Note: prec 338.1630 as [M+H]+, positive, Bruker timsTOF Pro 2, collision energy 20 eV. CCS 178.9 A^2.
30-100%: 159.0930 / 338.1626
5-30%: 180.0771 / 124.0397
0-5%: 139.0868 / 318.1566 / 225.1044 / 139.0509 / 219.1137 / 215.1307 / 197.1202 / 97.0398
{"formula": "C15H20FN5O3", "groups": "amide; pyrrolidine", "smiles": "C1(CN(C)C(=O)c2c(C)noc2C)CC(F)CN1c1nnc(C)o1"}
